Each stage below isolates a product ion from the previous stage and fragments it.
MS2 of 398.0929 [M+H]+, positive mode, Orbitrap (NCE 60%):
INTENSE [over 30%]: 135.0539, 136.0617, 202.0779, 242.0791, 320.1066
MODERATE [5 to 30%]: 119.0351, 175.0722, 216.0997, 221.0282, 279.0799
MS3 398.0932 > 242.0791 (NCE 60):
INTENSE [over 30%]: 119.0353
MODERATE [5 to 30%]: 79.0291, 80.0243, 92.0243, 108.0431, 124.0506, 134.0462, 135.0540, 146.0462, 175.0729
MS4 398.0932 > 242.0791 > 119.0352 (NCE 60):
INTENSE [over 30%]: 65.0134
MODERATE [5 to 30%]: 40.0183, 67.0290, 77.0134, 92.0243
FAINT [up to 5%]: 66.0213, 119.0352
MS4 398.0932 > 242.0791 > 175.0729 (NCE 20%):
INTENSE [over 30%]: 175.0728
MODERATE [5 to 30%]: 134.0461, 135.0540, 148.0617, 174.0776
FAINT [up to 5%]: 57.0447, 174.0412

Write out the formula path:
C18H14ClFN7O+ -(C8H6ClF)-> C10H8N7O+ -(C5H5N3O)-> C5H3N4+
1. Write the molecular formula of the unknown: C18H13ClFN7O
2. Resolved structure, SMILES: Cc1nn(-c2ncnc3nc[nH]c23)c2c1C(c1ccc(F)cc1Cl)CC(=O)N2
3. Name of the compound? TM-N1324
